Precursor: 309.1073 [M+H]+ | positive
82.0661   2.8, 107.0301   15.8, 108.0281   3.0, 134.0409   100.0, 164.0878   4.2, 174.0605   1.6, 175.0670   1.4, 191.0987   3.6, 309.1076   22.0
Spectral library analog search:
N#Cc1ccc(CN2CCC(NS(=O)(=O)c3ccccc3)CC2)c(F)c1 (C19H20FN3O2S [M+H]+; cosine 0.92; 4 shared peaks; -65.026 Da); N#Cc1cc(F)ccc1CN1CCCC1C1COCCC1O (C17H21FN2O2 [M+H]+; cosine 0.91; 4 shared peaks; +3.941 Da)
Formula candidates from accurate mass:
C16H21O2PS (+0.1 ppm), C15H17FN2O2S (+1.8 ppm), C12H16ClF3N4 (-5.0 ppm); 51 CHNOPSFCl formulas within 10 ppm
Predicted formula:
C15H17FN2O2S
Putative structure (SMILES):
Fc1ccc(CN(C2CC2)C2CCS(=O)(=O)C2)c(C#N)c1
Which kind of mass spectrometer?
Bruker timsTOF Pro 2
Energy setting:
20/40/60 eV combined
Collision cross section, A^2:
164.6
